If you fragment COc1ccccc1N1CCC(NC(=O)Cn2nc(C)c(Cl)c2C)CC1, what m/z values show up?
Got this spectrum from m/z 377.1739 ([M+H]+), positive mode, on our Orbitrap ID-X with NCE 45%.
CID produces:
strong (>30%): 190.122 136.075 162.091
medium (5-30%): 143.037 170.048 55.054 160.074 174.091 188.107 175.099 134.060 121.052 67.054
weak (<5%): 148.075 135.067 171.032 254.105 133.052 112.075 147.068
